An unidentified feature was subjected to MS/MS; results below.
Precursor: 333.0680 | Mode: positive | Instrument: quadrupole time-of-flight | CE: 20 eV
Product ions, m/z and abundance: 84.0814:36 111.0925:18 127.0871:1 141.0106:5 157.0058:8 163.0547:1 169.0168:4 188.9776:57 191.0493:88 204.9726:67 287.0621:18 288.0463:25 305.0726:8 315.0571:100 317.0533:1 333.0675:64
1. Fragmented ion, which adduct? [M+H]+
2. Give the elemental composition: C13H17ClN2O4S
3. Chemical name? 3-chloro-4-methoxy-N-(2-oxoazepan-3-yl)benzene-1-sulfonamide
4. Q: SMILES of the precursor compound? COc1ccc(S(=O)(=O)NC2CCCCNC2=O)cc1Cl
